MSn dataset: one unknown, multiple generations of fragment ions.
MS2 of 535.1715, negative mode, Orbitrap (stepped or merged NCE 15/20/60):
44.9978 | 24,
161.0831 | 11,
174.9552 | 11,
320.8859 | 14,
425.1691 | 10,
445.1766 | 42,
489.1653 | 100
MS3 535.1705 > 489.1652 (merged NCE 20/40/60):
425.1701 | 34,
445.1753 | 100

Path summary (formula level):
C24H23F4N6O4- -(CH2O2)-> C23H21F4N6O2-
adduct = [M+HCOO]-
formula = C23H22F4N6O2
class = Bipyridines and oligopyridines
smiles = Cc1cc(C(C)Nc2nccc(N3C(=O)OCC3C(C)F)n2)ncc1-c1ccnc(C(F)(F)F)c1
